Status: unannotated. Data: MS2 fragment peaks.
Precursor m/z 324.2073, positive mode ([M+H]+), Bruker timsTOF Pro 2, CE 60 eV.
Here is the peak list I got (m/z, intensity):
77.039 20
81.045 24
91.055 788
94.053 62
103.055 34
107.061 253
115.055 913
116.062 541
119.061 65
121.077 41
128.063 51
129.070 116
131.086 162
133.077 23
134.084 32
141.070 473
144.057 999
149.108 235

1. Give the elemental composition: C20H25N3O
2. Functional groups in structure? amide, benzene ring, pyrimidine
3. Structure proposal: c1(C2C(C)C2C(=O)NC(c2ncccn2)C(C)(C)C)ccccc1
4. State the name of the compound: N-[2,2-dimethyl-1-(pyrimidin-2-yl)propyl]-2-methyl-3-phenylcyclopropane-1-carboxamide
